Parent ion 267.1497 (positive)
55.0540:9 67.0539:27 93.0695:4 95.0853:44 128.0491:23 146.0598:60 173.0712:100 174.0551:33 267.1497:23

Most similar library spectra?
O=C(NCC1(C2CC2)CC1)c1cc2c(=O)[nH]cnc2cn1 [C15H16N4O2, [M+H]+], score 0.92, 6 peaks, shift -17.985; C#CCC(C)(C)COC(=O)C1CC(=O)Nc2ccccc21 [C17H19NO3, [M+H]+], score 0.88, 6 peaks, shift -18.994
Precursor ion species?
[M+H-H2O]+
Formula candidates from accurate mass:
C11H26Cl2N4 (-1.6 ppm), C17H20N2O2 (+1.8 ppm), C14H24ClF3 (+4.0 ppm); 14 CHNOPSFCl formulas within 5 ppm
Which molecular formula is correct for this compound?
C17H20N2O2
Ion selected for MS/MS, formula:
C17H19N2O+
Groups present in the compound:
amide, alcohol, benzene ring, pyridine
Proposed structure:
O=C(NCC1(O)CCCCC1)c1ccc2ccccc2n1
Which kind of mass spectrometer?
Orbitrap ID-X
Which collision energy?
NCE 20/30/60 merged
